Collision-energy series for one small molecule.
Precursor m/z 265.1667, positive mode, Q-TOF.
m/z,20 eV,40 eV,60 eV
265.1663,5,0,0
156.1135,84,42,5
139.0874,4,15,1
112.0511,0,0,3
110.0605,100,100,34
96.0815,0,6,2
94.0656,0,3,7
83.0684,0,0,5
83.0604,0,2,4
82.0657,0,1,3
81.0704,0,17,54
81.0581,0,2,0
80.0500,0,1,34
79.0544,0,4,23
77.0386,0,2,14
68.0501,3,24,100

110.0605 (C6H8NO+) rules the low-energy spectrum, and 68.0501 (C4H6N+) rules the high-energy one.
Q: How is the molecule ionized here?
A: [M+H]+
Q: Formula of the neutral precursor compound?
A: C13H20N4O2
Q: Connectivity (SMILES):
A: c1(CNc2nnc(CCC(C)C)o2)c(C)noc1C
Q: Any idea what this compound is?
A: N-[(3,5-dimethyl-1,2-oxazol-4-yl)methyl]-5-(3-methylbutyl)-1,3,4-oxadiazol-2-amine
